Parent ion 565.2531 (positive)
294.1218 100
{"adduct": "[2M+Na]+", "formula": "C15H17N3O2", "precursor_ion": "C30H34N6NaO4+", "instrument": "Bruker timsTOF Pro 2", "collision_energy": "stepped 20/40/60 eV", "ccs": "233.5"}
